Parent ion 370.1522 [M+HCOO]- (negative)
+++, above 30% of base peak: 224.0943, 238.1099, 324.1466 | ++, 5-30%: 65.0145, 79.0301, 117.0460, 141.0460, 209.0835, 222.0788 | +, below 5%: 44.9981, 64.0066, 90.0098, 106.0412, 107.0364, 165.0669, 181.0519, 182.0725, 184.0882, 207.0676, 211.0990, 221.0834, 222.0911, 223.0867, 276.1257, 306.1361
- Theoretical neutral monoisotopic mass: 325.1539
- Molecular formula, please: C17H19N5O2
- What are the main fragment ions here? 324.1466 C17H18N5O2-; 306.1361 C17H16N5O-; 238.1099 C13H12N5-; 224.0943 C12H10N5-; 222.0788 C12H8N5-; 221.0834 C13H9N4-; 211.0990 C12H11N4-; 209.0835 C12H9N4-
- Which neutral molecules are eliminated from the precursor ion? CH2O2 (formic acid from the adduct) to 324.1466
- Anyone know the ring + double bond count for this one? 11
- Can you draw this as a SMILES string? Cc1nc(NCC2(O)CCOC2)c2cnn(-c3ccccc3)c2n1
- Instrument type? Orbitrap ID-X, MSn scans merged into one pseudo-MS2
- Which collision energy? NCE 15/20/40/60 merged
